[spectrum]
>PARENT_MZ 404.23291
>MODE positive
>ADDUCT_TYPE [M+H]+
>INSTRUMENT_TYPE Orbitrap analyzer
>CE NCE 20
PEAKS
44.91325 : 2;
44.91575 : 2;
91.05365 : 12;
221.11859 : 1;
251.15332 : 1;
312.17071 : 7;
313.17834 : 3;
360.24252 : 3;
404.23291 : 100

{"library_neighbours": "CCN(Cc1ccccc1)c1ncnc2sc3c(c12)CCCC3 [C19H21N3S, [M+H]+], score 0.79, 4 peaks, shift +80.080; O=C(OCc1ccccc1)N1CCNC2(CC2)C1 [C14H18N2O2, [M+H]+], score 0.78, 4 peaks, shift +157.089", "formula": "C25H29N3O2", "precursor_ion": "C25H30N3O2+", "diagnostic_ions": "91.05365 = benzyl/tropylium", "name": "metergoline", "smiles": "CN1CC(CNC(=O)OCc2ccccc2)CC2c3cccc4c3c(cn4C)CC21"}
